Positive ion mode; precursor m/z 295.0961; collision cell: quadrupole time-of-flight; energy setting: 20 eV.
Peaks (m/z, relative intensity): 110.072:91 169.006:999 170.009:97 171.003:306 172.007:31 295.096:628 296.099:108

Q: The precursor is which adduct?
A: [M+H]+
Q: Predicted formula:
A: C13H15ClN4O2
Q: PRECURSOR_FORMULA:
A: C13H16ClN4O2+
Q: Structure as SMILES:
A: n1(CC)cnnc1CNC(=O)c1cc(Cl)ccc1OC
